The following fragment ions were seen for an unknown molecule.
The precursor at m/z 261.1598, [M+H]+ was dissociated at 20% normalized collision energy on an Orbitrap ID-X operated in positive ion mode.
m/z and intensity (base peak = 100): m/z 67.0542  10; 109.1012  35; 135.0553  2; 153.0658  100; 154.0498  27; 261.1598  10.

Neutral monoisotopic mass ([M+H]+): 261.1598 - 1.0073 = 260.1525 Da
Candidates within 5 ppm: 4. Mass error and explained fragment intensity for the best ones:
C15H20N2O2 +0.2 ppm, 85%
C8H20N8S -2.5 ppm, 26%
C10H21ClN6 +3.5 ppm, 26%
C12H21FN2O3 -4.2 ppm, 26%
Under C15H20N2O2, m/z 135.0553 reads as C7H7N2O+; under C8H20N8S it has no valid formula.
Fragments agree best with C15H20N2O2, which has 7 rings plus double bonds and a +0.2 ppm error.
Fragment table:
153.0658 C7H9N2O2+, loss of C8H12
109.1012 C8H13+, loss of C7H8N2O2
67.0542 C5H7+, loss of C10H14N2O2
Fragment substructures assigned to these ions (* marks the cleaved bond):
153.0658 *NC(=O)c1cn(C)ccc1=O
109.1012 *C1CCCC2(CC2)C1
Compound: Cn1ccc(=O)c(C(=O)NC2CCCC3(CC3)C2)c1; Formula: C15H20N2O2
